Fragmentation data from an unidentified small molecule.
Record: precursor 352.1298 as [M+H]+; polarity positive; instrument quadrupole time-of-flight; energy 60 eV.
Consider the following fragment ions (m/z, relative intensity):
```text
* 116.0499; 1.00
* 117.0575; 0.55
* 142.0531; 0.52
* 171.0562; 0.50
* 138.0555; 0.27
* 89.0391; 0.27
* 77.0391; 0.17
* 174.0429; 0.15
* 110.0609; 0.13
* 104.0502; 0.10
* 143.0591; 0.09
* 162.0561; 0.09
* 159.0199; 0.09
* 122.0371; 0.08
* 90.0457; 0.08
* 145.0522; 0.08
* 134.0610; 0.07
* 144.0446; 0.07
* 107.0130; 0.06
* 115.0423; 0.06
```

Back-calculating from [M+H]+, 352.1298 - 1.0073 yields a neutral mass of 351.1225 Da.
For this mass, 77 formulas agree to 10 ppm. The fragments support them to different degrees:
C12H17N9O2S -0.2 ppm, 96%
C16H18FN3O5 -1.5 ppm, 98%
C19H17N3O4 +1.8 ppm, 98%
C13H18N7O3P +4.7 ppm, 98%
Result: C19H17N3O4 (+1.8 ppm, RDBE 13). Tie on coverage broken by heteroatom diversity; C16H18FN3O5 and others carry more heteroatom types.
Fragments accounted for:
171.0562 C10H7N2O+, loss of C9H11NO3
162.0561 C9H8NO2+, loss of C10H10N2O2
142.0531 C9H6N2+, loss of C10H12NO4
138.0555 C7H8NO2+, loss of C12H10N2O2
122.0371 C5H4N3O+, loss of C14H14O3
110.0609 C6H8NO+, loss of C13H10N2O3
104.0502 C7H6N+, loss of C12H12N2O4
89.0391 C7H5+, loss of C12H13N3O4
77.0391 C6H5+, loss of C13H13N3O4; phenyl
The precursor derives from N-(2,4-dimethoxyphenyl)-4-oxo-1-phenyl-1,4-dihydropyridazine-3-carboxamide (C19H17N3O4), SMILES COc1ccc(NC(=O)c2nn(-c3ccccc3)ccc2=O)c(OC)c1.
